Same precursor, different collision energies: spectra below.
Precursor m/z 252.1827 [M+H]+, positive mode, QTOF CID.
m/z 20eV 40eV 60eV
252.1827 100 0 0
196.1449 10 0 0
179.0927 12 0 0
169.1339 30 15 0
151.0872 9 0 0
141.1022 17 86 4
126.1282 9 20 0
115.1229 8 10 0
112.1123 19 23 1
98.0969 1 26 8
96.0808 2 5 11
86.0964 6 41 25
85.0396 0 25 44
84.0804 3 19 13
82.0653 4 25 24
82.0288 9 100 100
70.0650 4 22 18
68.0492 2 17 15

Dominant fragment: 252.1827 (C12H22N5O+) at low energy, 82.0288 (C4H4NO+) at high energy.
Q: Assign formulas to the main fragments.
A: 179.0927 C8H11N4O+, 169.1339 C9H17N2O+, 141.1022 C7H13N2O+, 126.1282 C8H16N+, 112.1123 C7H14N+, 98.0969 C6H12N+, 96.0808 C6H10N+, 86.0964 C5H12N+
Q: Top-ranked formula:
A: C12H21N5O
Q: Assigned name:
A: N,N-diethyl-1-(1-methyl-1H-1,2,3-triazole-5-carbonyl)pyrrolidin-3-amine
Q: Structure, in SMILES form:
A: CCN(CC)C1CCN(C(=O)c2cnnn2C)C1
